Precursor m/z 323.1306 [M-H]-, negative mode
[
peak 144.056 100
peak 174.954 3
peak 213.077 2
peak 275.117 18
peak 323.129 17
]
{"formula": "C18H17FN4O", "precursor_ion": "C18H16FN4O-", "fragments": "144.056 C8H6N3-", "smiles": "Cc1cccc(C(=O)NCCn2cc(-c3ccccc3)nn2)c1F", "instrument": "Orbitrap ID-X", "collision_energy": "NCE 15%"}
